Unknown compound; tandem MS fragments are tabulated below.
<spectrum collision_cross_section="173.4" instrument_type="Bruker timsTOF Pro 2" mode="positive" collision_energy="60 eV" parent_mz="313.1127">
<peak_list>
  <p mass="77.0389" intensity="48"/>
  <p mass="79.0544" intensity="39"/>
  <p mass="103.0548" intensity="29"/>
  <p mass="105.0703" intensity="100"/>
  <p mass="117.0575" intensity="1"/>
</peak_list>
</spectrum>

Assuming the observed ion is [M+H]+, M is 313.1127 - 1.0073 = 312.1054 Da.
Taking C16H16N4OS from the 48 candidates at 10 ppm (+3.0 ppm error, RDBE 11).
Explaining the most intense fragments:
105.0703 C8H9+, loss of C8H8N4OS
103.0548 C8H7+, loss of C8H10N4OS
79.0544 C6H7+, loss of C10H10N4OS
77.0389 C6H5+, loss of C10H12N4OS; phenyl
Pretty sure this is 5-{[(3-methylphenyl)methanesulfinyl]methyl}-1-phenyl-1H-1,2,3,4-tetrazole, C16H16N4OS, SMILES Cc1cccc(CS(=O)Cc2nnnn2-c2ccccc2)c1.
